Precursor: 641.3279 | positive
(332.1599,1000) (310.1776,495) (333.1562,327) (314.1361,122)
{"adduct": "[2M+Na]+", "formula": "C15H23N3O4", "precursor_ion": "C30H46N6NaO8+", "instrument": "Bruker timsTOF Pro 2", "collision_energy": "20 eV", "ccs": "245.2"}
